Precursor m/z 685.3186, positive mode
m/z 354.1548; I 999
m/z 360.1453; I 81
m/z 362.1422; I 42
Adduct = [2M+Na]+
Formula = C16H21N5O3
Fragments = 354.1548 C16H21N5NaO3+
Smiles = Cc1cnn(CC2CCCN2C(=O)Cn2ccc(=O)n(C)c2=O)c1
Instrument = Bruker timsTOF Pro 2
Collision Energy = 20/40/60 eV combined
Ccs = 242.9
